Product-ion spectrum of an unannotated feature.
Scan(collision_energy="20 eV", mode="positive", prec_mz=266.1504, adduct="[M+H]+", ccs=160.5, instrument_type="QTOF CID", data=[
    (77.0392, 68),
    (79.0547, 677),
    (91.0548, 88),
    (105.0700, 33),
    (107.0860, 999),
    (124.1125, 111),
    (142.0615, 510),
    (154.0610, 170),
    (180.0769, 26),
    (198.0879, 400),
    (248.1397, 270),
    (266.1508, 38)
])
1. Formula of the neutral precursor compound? C13H19N3O3
2. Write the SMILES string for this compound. C(C(=O)N1CCC(O)CC12CCC2)c1nonc1C
3. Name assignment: 1-{8-hydroxy-5-azaspiro[3.5]nonan-5-yl}-2-(4-methyl-1,2,5-oxadiazol-3-yl)ethan-1-one
